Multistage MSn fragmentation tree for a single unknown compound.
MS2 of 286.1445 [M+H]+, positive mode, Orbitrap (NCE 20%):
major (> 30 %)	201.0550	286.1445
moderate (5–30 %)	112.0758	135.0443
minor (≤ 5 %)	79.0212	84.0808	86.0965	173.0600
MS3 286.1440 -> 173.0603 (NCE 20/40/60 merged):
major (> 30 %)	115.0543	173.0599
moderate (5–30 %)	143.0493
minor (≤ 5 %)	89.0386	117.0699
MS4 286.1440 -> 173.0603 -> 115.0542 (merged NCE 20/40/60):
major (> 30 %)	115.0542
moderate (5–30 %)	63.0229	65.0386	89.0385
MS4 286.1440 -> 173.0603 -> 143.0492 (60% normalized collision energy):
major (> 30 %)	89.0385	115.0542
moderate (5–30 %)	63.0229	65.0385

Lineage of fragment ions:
C17H20NO3+ -(C6H11NO)-> C11H9O2+ -(C2H2O2)-> C9H7+
C17H20NO3+ -(C6H11NO)-> C11H9O2+ -(CH2O)-> C10H7O+
- Provide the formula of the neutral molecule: C17H19NO3
- Which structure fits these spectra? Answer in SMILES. O=C(C=CC=Cc1ccc2c(c1)OCO2)N1CCCCC1
- State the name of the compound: piperine
- Reported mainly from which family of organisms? Piperaceae
